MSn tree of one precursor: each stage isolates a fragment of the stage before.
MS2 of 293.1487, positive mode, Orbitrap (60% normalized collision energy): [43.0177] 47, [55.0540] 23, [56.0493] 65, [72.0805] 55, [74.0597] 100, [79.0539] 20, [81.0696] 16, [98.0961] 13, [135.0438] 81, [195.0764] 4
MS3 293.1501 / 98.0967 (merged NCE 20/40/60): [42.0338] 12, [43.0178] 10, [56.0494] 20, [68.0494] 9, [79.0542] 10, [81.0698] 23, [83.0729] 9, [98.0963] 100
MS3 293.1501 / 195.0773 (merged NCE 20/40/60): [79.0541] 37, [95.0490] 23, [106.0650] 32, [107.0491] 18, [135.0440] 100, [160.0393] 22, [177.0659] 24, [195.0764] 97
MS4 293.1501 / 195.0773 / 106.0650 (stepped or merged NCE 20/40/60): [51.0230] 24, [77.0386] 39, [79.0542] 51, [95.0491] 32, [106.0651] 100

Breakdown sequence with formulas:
C15H21N2O4+, minus C9H9NO4 gives C6H12N+
C15H21N2O4+, minus C6H10O gives C9H11N2O3+, minus C2H3NO3 gives C7H8N+
Adduct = [M+H]+
Formula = C15H20N2O4
Smiles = CC1CC(NC(=O)NCc2cccc(C(=O)O)c2)C(C)O1
